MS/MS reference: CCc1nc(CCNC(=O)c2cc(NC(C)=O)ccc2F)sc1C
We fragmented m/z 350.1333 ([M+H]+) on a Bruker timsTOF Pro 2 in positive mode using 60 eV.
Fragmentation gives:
    67.054:4
    83.029:14
    97.011:5 = C5H5S+
    101.043:7
    110.041:23 = C6H5FN+
    111.025:6
    138.037:14 = C7H8NS+
    139.046:56
    152.052:4 = C8H7FNO+
    154.069:100
    180.046:9 = C9H7FNO2+
Ion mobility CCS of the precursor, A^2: 182.3
